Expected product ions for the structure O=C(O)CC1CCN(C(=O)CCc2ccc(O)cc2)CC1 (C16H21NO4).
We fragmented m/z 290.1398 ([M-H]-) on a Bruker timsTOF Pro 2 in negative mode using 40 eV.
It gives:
142.0883	100	C7H12NO2-
147.0452	53	C9H7O2-
218.1172	26
124.0762	21	C7H10NO-
119.0511	19	C8H7O-
246.1514	13	C15H20NO2-
140.1087	11	C8H14NO-
164.0709	9	C9H10NO2-
290.1400	9	C16H20NO4-
184.0991	6	C9H14NO3-
272.1305	6	C16H18NO3-
228.1385	6	C15H18NO-
